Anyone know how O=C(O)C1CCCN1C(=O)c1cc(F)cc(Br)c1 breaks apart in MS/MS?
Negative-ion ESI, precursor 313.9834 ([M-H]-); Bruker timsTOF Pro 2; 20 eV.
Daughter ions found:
|| Peak m/z || Intensity || ion ||
|| 78.918 || 51 || Br- ||
|| 172.940 || 4 || C6H3BrF- ||
|| 190.067 || 32 || C11H9FNO- ||
|| 249.989 || 6 ||  ||
|| 269.994 || 8 || C11H10BrFNO- ||
|| 313.984 || 100 || C12H10BrFNO3- ||
Ion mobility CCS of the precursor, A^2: 221.8
